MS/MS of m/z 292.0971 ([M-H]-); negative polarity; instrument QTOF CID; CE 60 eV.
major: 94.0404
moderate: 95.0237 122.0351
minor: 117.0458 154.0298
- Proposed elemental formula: C13H16ClN5O
- Fragment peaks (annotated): 122.0351 C5H4N3O-, 94.0404 C4H4N3-
- Structure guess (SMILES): CN(C)c1ccc(Cl)cc1NC(=O)CCc1nnc[nH]1
